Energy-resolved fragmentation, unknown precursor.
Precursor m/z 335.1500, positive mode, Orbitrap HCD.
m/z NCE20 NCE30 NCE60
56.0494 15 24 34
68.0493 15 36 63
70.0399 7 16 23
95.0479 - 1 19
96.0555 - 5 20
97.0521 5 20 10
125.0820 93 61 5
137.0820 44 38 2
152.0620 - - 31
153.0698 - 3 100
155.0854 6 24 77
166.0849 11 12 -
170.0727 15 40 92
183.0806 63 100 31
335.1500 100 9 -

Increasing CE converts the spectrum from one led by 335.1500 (C19H19N4O2+) to one led by 153.0698 (C12H9+).
Adduct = [M+H]+
Formula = C19H18N4O2
Smiles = O=C(COc1ccc(-c2ccccc2)cc1)N1CC(n2nccn2)C1
